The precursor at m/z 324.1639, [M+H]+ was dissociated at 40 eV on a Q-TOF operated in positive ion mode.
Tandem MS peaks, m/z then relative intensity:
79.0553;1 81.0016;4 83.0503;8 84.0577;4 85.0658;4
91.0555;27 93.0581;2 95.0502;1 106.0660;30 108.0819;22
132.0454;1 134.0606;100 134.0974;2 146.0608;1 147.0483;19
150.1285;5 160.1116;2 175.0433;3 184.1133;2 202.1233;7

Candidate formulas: C12H20F3N5O2 (-0.9 ppm), C7H21ClF3N9 (+1.8 ppm), C17H25NO3S (+3.4 ppm), C15H27F2NS2 (+4.1 ppm), C10H19F6N5 (+6.7 ppm); 25 CHNOPSFCl formulas within 10 ppm. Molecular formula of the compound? C17H25NO3S. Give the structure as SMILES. Cc1ccccc1N(C(=O)CC1(CS(C)(=O)=O)CC1)C(C)C.
